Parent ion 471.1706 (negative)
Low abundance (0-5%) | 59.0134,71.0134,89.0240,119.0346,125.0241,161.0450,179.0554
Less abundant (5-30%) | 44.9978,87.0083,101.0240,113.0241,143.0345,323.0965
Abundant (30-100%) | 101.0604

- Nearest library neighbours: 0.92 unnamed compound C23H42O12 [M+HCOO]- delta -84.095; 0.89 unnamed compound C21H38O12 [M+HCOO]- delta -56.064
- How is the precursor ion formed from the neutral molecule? [M+HCOO]-
- Proposed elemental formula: C17H30O12
- Label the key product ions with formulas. 323.0965 C12H19O10-; 143.0345 C6H7O4-; 101.0604 C5H9O2-; 87.0083 C3H3O3-; 44.9978 CHO2-
- Any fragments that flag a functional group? 113.0241 = hexuronic-acid or hexose ring fragment; 59.0134 = acetate or sugar cross-ring ion
- Note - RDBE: 3
- Report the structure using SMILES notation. CCC(C)C(=O)OC1C(OC2OC(CO)C(O)C(O)C2O)OC(CO)C(O)C1O
- Which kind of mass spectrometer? Orbitrap ID-X
- Which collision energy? NCE 30%
